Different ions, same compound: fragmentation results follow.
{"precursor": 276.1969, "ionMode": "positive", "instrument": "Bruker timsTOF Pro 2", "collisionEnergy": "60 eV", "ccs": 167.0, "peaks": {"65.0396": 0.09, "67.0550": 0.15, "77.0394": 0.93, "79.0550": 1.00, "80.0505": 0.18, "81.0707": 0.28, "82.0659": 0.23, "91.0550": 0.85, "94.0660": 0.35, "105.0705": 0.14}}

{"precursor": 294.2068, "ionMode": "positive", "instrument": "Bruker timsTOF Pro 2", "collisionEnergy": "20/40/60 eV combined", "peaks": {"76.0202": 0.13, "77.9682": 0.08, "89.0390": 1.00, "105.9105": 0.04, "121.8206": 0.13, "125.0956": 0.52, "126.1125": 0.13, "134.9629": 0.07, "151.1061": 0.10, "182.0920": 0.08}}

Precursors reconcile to 293.2002 from 276.1969 as [M+H-H2O]+, 293.1995 from 294.2068 as [M+H]+.
1. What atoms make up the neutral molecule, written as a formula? C17H27NO3
2. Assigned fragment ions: from the [M+H-H2O]+ precursor, 94.0660 C6H8N+; 91.0550 C7H7+; 81.0707 C6H9+; 79.0550 C6H7+; 77.0394 C6H5+
3. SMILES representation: O=C(NCC(O)(C1CC1)C1CC1)C1CCOC2(CCC2)C1
